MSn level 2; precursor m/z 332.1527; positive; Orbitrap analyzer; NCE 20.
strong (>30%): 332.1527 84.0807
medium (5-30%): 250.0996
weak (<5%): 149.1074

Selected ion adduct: [M+H]+
Chemical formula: C18H22ClN3O
Annotate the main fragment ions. 250.0996 C14H17ClNO+, 84.0807 C5H10N+
Informative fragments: 84.0807 = tetrahydropyridinium (piperidine type)
Total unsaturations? 9
Inferred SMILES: Cn1nccc1C1CCCCN1C(=O)CCc1cccc(Cl)c1
